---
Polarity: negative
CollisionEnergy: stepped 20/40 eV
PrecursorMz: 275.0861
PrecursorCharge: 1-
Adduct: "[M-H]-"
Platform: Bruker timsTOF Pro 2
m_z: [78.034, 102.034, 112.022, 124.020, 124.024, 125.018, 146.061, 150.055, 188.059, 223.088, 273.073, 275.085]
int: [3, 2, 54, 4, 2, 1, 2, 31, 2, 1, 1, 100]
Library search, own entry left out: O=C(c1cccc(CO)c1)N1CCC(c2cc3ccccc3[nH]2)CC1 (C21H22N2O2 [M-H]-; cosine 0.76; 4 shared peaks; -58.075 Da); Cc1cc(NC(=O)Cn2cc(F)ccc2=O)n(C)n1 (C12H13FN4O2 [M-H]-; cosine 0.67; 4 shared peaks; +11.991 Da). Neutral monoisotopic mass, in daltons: 276.0932. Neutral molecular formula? C14H16N2O2S. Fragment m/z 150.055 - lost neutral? C6H7NS. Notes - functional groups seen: amide, alcohol, benzene ring, thiazole. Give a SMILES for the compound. CCc1cnc(CNC(=O)c2cccc(CO)c2)s1. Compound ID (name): N-[(5-ethyl-1,3-thiazol-2-yl)methyl]-3-(hydroxymethyl)benzamide.
